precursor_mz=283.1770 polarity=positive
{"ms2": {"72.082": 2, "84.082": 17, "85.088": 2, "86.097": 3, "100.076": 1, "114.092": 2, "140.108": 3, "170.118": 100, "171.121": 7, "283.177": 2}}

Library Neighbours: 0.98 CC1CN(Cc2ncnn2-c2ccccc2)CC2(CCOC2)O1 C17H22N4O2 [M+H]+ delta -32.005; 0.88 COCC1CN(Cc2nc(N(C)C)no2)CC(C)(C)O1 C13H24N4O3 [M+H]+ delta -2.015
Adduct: [M+H]+
Formula: C13H22N4O3
Fragments: 170.118 C9H16NO2+, 86.097 C5H12N+, 84.082 C5H10N+
Smiles: N1(Cc2nc(N(C)C)no2)CC(C)OC2(CCOC2)C1
Instrument: Bruker timsTOF Pro 2
Collision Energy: 20/40/60 eV combined
